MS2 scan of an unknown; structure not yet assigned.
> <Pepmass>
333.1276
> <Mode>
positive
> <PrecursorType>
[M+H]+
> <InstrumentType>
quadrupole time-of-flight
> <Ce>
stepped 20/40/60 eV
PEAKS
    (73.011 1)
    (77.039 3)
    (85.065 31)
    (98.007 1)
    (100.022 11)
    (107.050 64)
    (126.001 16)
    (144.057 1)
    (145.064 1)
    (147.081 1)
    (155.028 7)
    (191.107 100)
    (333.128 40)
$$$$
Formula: C17H20N2O3S
Smiles: Cc1ncsc1C(=O)NCc1ccc(OCC2CCCO2)cc1
Name: 4-methyl-N-({4-[(oxolan-2-yl)methoxy]phenyl}methyl)-1,3-thiazole-5-carboxamide
